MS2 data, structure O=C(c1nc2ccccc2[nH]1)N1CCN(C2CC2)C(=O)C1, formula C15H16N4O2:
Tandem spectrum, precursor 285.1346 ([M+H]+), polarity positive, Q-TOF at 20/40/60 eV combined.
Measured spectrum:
- large (> 30 %): 285.135 [C15H17N4O2+]; 257.140 [C14H17N4O+]; 228.077 [C12H10N3O2+]; 188.082 [C10H10N3O+]; 145.040 [C8H5N2O+]; 117.045 [C7H5N2+]; 90.034 [C6H4N+]
- medium (5–30 %): 241.146 [C14H17N4+]; 144.056 [C8H6N3+]; 139.087 [C7H11N2O+]; 119.061 [C7H7N2+]
CCS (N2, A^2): 163.0
